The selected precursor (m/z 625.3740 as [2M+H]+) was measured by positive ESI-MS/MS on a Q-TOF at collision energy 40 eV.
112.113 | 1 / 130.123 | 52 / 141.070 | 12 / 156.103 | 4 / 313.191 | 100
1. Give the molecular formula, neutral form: C19H24N2O2
2. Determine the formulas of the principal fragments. 313.191 C19H25N2O2+; 141.070 C11H9+; 130.123 C7H16NO+
3. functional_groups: alcohol; urea; benzene ring; piperidine
4. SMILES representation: CC1(CO)CCN(C(=O)NCc2ccc3ccccc3c2)CC1
